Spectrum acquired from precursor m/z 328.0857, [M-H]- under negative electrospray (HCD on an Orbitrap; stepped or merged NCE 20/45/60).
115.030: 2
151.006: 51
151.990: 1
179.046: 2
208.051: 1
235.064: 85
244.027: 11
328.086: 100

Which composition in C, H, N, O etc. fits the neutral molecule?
C17H16ClN3O2
Any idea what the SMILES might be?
c1cnc2nc(-c3ccc(NC(=O)CCCC)cc3Cl)oc2c1
